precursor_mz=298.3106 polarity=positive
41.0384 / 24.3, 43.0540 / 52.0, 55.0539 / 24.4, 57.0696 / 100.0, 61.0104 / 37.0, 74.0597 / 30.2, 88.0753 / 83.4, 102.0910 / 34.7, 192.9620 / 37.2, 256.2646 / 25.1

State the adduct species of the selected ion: [M+H]+. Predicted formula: C19H39NO. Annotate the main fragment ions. 88.0753 C4H10NO+, 57.0696 C4H9+, 43.0540 C3H7+. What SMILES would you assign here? CCCCCCCCCCCCCCCC(=O)NC(C)C. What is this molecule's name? Palmitoylisopropylamide. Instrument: Orbitrap ID-X. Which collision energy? NCE 60.
